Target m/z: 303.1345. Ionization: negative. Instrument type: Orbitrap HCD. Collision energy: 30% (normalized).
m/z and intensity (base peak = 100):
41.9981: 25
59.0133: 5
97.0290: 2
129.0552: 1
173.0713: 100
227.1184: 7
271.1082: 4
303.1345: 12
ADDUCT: [M-H]-
FORMULA: C16H20N2O4
SMILES: N(C(=O)c1cccc2c1ccn2C)C(C)(COC)CC(=O)O
